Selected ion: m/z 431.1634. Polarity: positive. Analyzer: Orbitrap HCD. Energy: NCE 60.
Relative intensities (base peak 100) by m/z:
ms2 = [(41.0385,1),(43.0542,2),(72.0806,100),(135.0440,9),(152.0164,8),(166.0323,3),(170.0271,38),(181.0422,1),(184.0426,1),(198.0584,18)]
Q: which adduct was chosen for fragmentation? [M+H]+
Neutral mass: 430.1562
Elemental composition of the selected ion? C22H27N2O5S+
Top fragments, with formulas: 198.0584 C9H12NO2S+, 170.0271 C7H8NO2S+, 72.0806 C4H10N+
Assign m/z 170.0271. C7H8NO2S+
What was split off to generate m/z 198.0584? C13H15NO3
Diagnostic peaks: 135.0440 = methylenedioxybenzyl or methoxybenzoyl
Elemental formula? C22H26N2O5S
Index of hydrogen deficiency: 11
Identify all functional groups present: ester; amide; tertiary amine; benzene ring; thiophene
What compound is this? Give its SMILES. CCOC(=O)c1c(NC(=O)Cc2ccc3c(c2)OCO3)sc2c1CCN(C(C)C)C2
